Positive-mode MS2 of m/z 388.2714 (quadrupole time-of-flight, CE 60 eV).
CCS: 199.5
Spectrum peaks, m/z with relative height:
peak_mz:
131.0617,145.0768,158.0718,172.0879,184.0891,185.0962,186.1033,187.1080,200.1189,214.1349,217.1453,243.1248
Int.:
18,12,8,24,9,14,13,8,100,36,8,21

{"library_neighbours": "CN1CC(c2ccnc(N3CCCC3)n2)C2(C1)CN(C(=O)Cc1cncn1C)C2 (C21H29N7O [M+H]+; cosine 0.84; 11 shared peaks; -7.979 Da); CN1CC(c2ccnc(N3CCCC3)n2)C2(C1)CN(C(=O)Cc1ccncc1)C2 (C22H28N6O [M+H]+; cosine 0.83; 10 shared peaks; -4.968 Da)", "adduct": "[M+H]+", "candidate_formulas": "C21H33N5O2 (+1.8 ppm), C20H38ClN3O2 (-2.9 ppm), C16H31F2N9 (-7.6 ppm), C13H34FN7O5 (+9.2 ppm); 20 CHNOPSFCl formulas within 10 ppm", "formula": "C21H33N5O2", "smiles": "C1N(C(=O)CC(C)(C)OC)CC12CN(C)CC2c1ccnc(N2CCCC2)n1"}
